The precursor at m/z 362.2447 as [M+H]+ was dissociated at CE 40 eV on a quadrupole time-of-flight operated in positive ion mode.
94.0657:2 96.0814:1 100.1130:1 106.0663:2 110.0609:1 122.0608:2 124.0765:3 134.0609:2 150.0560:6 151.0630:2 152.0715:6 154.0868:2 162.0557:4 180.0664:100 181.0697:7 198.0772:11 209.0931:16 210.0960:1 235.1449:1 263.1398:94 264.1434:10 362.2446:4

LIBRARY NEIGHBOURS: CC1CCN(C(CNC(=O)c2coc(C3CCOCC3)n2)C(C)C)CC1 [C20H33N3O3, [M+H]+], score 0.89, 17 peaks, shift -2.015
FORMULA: C20H31N3O3
PRECURSOR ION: C20H32N3O3+
SMILES: CC1CCC(C)N1C1CCCN(C(=O)c2coc(C3CCOCC3)n2)C1
